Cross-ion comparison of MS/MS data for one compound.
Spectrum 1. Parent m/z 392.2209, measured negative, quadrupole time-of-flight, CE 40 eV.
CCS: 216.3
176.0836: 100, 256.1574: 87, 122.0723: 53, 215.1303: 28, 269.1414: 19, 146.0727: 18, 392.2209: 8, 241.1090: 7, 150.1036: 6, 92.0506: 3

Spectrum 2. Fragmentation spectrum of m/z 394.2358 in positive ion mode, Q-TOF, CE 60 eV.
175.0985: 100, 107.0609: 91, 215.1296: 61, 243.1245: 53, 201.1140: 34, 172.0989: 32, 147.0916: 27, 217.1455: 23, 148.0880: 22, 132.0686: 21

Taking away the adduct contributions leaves 393.2282 from 392.2209 as [M-H]-; 393.2285 from 394.2358 as [M+H]+.
Anyone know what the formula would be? C21H27N7O. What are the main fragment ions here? from the [M-H]- precursor, 269.1414 C15H17N4O-; 256.1574 C14H18N5-; 215.1303 C12H15N4-; 176.0836 C9H10N3O-; 122.0723 C6H8N3-. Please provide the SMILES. Cc1cc(C)nc(-n2cc(C(=O)Nc3cc(C4CCCC4)[nH]n3)c(C(C)C)n2)n1.
